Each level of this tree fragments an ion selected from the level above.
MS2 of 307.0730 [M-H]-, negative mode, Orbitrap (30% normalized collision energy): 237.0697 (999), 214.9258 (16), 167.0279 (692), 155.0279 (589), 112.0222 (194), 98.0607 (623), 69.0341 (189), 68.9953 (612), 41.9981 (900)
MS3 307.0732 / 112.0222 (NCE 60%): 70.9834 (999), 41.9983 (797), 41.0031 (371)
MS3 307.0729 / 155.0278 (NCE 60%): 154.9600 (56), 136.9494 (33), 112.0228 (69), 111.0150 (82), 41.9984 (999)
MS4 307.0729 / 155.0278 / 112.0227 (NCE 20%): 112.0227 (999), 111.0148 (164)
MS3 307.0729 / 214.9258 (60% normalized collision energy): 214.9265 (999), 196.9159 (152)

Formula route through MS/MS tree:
C12H14F3N2O2S-, minus C7H8F3NO2 gives C5H6NS-
C12H14F3N2O2S-, minus C6H7F3O gives C6H7N2OS-, minus CHNO gives C5H6NS-
- Predicted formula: C12H15F3N2O2S
- Give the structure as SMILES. Cc1cscc1NC(=O)N1CCC(O)(C(F)(F)F)CC1
